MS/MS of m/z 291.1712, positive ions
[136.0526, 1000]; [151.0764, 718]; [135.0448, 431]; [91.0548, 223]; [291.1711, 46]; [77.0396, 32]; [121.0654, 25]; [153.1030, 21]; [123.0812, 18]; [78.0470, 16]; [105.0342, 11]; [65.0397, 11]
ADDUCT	[M+H]+
NEUTRAL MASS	290.1630
FORMULA	C16H22N2O3
PRECURSOR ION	C16H23N2O3+
FRAGMENTS	151.0764 C9H11O2+; 136.0526 C8H8O2+; 135.0448 C8H7O2+; 91.0548 C7H7+; 77.0396 C6H5+
DIAGNOSTIC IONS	91.0548 = benzyl/tropylium; 77.0396 = phenyl
SMILES	COc1cccc(CNc2cc(C(C)(C)C)on2)c1OC
INSTRUMENT	Bruker timsTOF Pro 2
COLLISION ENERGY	stepped 20/40/60 eV
CCS	171.1
